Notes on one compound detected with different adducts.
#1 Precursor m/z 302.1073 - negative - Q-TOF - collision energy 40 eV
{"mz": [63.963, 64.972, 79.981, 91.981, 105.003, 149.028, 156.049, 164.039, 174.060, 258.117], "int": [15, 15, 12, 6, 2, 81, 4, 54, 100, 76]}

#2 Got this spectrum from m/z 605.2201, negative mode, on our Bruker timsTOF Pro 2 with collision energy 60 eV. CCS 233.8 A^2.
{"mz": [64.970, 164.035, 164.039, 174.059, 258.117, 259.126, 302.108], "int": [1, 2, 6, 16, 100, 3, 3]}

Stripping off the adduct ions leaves 303.1146 from 302.1073 as [M-H]-; 303.1137 from 605.2201 as [2M-H]-.
Provide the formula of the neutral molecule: C13H21NO5S. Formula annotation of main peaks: from the [2M-H]- precursor, 258.117 C12H20NO3S-; 174.059 C7H12NO2S-; 164.039 C5H10NO3S-. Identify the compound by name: rac-(3aR,6aS)-1-{[1-(methoxymethyl)cyclopropyl]sulfonyl}-octahydrocyclopenta[b]pyrrole-3a-carboxylic acid. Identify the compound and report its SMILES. C1CC1(COC)S(=O)(=O)N1CCC2(C(=O)O)CCCC12.
